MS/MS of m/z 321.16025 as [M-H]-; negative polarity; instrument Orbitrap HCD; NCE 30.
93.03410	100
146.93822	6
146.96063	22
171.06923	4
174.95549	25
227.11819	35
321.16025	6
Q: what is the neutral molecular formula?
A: C20H22N2O2
Q: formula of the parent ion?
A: C20H21N2O2-
Q: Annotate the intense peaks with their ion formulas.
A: 227.11819 C14H15N2O-, 171.06923 C11H9NO-, 93.03410 C6H5O-
Q: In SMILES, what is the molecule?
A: C(NCCCOc1ccccc1)c1cc(=O)c2cc(C)ccc2[nH]1
